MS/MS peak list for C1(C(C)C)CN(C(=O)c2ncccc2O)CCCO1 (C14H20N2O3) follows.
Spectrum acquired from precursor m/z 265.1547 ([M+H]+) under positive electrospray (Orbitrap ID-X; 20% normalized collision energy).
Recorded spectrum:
above 30% of base peak: 179.0818	265.1552
5-30%: 69.0699	144.1385	151.0504	197.0925	209.0925
below 5%: 58.0652	126.1278	140.0344
